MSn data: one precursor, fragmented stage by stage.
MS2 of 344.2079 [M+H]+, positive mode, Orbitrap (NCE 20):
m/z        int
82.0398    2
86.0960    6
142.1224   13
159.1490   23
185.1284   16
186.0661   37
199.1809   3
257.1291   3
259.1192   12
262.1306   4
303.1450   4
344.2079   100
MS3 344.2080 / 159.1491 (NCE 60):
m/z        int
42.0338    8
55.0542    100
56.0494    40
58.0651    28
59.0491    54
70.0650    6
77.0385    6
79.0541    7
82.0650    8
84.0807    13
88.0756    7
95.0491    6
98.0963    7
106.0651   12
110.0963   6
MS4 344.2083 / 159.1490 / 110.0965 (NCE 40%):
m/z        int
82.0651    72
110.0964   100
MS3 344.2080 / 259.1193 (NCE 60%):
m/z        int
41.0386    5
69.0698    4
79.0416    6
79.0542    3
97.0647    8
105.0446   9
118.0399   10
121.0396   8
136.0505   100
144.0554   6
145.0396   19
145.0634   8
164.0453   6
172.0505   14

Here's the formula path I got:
C18H26N5O2+, minus C10H7N3O gives C8H19N2O+, minus CH7NO gives C7H12N+
1. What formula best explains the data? C18H25N5O2
2. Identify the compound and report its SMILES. COCCN1CCC(NC(=O)c2cnn(-c3ccccc3)c2N)CC1
